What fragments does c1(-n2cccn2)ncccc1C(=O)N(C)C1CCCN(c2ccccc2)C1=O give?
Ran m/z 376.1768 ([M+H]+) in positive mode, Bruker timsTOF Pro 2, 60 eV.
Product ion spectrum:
s 30-100% | 172.0514
m 5-30% | 90.0343; 117.0458; 144.0565; 145.0419
w 0-5% | 78.0345; 89.0392; 116.0505
Ion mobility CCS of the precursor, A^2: 183.5
